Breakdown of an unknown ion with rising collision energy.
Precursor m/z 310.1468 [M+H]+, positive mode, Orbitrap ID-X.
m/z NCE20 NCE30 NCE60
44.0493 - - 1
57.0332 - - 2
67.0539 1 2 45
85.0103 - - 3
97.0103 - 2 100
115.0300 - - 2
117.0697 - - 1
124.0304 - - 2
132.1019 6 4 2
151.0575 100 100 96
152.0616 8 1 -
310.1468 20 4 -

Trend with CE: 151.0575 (C9H11S+) dominant early, 97.0103 (C5H5S+) dominant late.
fragments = 151.0575 C9H11S+, 97.0103 C5H5S+, 67.0539 C5H7+
formula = C16H23NO3S
smiles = CN(CC1COCCO1)C(=O)C1(c2cccs2)CCCC1
